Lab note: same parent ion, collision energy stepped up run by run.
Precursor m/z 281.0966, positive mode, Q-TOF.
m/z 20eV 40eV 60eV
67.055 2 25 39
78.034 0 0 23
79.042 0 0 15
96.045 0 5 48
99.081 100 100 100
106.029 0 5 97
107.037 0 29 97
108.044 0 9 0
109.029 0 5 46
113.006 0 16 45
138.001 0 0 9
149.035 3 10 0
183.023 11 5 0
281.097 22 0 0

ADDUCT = [M+H]+
FRAGMENTS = 183.023 C7H7N2O2S+; 113.006 C5H5OS+; 99.081 C6H11O+; 67.055 C5H7+
FORMULA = C13H16N2O3S
SMILES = COC1CCCC1Sc1nnc(-c2ccoc2C)o1
